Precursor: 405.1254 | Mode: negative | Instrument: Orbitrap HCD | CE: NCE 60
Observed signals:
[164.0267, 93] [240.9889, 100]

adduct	[M+Cl]-
candidate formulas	C20H23ClN4O (-0.1 ppm), C12H25Cl2FN8 (-0.9 ppm), C18H22N6OS (-4.3 ppm); 43 CHNOPSFCl formulas within 5 ppm
formula	C20H23ClN4O
smiles	CC(C)n1cc2c(n1)C(NC(=O)Cc1c[nH]c3cccc(Cl)c13)CCC2
